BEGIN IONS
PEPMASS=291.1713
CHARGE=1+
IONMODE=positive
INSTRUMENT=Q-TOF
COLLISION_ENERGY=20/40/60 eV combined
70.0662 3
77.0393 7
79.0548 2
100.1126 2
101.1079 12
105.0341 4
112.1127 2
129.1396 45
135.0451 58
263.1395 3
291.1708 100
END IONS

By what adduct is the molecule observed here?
[M+H]+
Neutral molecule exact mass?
290.1630
MS2 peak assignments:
135.0451 C8H7O2+; 129.1396 C7H17N2+; 105.0341 C7H5O+; 101.1079 C5H13N2+; 77.0393 C6H5+; 70.0662 C4H8N+
m/z 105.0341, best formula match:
C7H5O+
Loss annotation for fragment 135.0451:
C8H16N2O
Can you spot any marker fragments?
135.0451 = methylenedioxybenzyl or methoxybenzoyl; 77.0393 = phenyl; 70.0662 = pyrrolinium (proline/pyrrolidine immonium)
Which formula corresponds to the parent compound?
C16H22N2O3
Candidate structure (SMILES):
C(=O)(Cc1ccc2c(c1)OCO2)N(CCC)C1CCNC1
